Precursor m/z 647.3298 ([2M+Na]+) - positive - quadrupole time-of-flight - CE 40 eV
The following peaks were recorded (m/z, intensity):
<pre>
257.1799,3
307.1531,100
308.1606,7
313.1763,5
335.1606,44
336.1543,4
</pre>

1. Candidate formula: C16H20N6O
2. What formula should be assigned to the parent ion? C32H40N12NaO2+
3. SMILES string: CC(C)(C)c1nnnn1CC(=O)N(CCC#N)c1ccccc1
